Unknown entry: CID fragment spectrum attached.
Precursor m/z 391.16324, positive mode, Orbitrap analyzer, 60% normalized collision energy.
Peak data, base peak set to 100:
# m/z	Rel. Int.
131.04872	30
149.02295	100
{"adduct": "[M+Na]+", "neutral_mass": "368.1736", "precursor_ion": "C21H24N2NaO4+", "fragments": "131.04872 C9H7O+", "formula": "C21H24N2O4", "rdbe": "11", "groups": "amide; lactam; methoxy; benzene ring", "smiles": "CCOc1ccccc1C(=O)N(CN1CCCC1=O)c1ccccc1OC"}
